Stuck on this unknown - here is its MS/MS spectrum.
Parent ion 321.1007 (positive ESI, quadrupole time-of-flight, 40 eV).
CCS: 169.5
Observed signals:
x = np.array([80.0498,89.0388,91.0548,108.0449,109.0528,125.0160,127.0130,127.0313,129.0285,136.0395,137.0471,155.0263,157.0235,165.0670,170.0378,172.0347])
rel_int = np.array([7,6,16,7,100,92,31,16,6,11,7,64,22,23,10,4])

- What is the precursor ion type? [M+H]+
- Top-ranked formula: C16H17ClN2O3
- Resolved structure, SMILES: COc1ccc(Cl)cc1CN(C)C(=O)c1ccn(C)c(=O)c1
- Which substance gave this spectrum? N-[(5-chloro-2-methoxyphenyl)methyl]-N,1-dimethyl-2-oxo-1,2-dihydropyridine-4-carboxamide
